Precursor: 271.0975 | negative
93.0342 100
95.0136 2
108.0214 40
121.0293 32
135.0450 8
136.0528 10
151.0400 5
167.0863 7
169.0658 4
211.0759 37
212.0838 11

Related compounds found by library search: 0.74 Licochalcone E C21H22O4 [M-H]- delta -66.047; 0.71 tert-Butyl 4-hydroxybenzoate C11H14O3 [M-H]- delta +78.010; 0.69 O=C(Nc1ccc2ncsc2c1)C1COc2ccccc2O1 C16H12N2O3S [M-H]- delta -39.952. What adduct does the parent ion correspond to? [M-H]-. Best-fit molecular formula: C16H16O4. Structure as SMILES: COc1cc(O)c(C(=O)O)c(CCc2ccccc2)c1. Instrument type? Orbitrap ID-X. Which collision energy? NCE 60.
